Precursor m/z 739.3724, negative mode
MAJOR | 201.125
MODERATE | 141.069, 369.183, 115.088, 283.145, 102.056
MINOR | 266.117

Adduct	[2M-H]-
Formula	C21H26N2O4
Fragments	369.183 C21H25N2O4-, 283.145 C17H19N2O2-, 266.117 C17H16NO2-, 201.125 C9H17N2O3-, 141.069 C6H9N2O2-, 115.088 C5H11N2O-, 102.056 C4H8NO2-
Smiles	CC(CNC(=O)C(NC(=O)Cc1ccc2ccccc2c1)C(C)C)C(=O)O
Instrument	Bruker timsTOF Pro 2
Collision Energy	60 eV
Ccs	269.6
